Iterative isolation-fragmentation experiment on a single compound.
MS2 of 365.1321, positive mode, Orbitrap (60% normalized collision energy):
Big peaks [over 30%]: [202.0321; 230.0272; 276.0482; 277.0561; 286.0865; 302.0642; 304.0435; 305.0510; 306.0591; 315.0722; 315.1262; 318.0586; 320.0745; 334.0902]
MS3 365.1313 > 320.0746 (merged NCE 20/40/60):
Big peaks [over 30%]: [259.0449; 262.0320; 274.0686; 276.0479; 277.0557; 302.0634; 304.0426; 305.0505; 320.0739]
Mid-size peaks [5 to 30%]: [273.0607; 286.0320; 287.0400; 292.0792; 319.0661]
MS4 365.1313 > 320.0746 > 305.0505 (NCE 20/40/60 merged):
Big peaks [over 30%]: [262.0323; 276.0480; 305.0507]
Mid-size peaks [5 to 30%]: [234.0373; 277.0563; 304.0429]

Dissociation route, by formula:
C21H21N2O2S+ -(C2H7N)-> C19H14NO2S+ -(CH3)-> C18H11NO2S+
Adduct: [M+H]+
Formula: C21H20N2O2S
Smiles: Cc1cc(O)c(-c2ccc(C(C)CN)cc2)c2c1[nH]c(=O)c1sccc12
